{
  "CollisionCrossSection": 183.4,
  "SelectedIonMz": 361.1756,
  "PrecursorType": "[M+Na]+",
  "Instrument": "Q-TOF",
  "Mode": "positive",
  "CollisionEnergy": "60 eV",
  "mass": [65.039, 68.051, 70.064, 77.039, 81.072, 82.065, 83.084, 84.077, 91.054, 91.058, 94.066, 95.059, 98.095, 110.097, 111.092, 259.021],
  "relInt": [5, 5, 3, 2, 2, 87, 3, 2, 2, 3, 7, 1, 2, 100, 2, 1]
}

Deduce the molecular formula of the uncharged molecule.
C18H22N6O
Proposed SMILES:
Cc1cnn(CC2CCCCN2Cc2nc(-c3ccccn3)no2)c1
